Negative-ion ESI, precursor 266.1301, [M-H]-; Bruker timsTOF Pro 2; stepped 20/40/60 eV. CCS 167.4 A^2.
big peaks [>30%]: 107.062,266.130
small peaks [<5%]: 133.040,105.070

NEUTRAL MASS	267.1372
CANDIDATE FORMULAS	C16H17N3O (+0.8 ppm), C13H18FN3O2 (-3.5 ppm), C14H22NO2P (-5.4 ppm), C11H17F4N3 (+5.7 ppm), C10H19F2N3O3 (-7.8 ppm); 12 CHNOPSFCl formulas within 10 ppm
FORMULA	C16H17N3O
PRECURSOR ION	C16H16N3O-
SMILES	c1(NC(=O)N2CCc3ccccc3C2)ccncc1C
